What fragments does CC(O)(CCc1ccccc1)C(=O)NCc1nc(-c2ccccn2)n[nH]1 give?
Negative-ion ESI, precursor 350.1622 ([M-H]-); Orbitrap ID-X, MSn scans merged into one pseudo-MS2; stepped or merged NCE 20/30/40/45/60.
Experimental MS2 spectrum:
MAJOR, above 30% of base peak: 145.052, 174.078 | MODERATE, 5-30%: 41.014, 131.050, 147.081, 158.060, 159.068, 202.073, 350.162 | MINOR, below 5%: 69.035, 117.046, 130.054, 192.103
